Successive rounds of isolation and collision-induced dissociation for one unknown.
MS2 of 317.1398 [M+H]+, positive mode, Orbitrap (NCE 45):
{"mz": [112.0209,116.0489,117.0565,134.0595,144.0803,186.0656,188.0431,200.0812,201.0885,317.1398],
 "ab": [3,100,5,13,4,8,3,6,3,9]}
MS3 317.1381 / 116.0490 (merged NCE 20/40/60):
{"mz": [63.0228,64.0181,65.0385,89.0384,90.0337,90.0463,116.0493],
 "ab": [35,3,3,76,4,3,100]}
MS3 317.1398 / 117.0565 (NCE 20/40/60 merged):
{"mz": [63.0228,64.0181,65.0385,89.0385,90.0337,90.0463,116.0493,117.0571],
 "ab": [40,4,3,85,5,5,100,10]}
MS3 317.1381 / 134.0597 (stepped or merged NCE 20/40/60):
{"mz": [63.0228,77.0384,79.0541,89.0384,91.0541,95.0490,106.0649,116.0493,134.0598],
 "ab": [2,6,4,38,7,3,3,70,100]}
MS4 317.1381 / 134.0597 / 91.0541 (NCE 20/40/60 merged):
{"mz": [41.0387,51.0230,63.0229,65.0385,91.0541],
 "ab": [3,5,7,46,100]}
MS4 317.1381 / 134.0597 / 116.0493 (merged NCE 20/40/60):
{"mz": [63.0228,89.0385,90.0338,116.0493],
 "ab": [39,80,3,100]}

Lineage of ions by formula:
C19H17N4O+, minus C11H11N3O gives C8H6N+
C19H17N4O+, minus C11H10N3O gives C8H7N+
FORMULA	C19H16N4O
SMILES	c1ccc(Cn2nc(C3CC3)n(-c3ccccc3)c2=O)c(C#N)c1
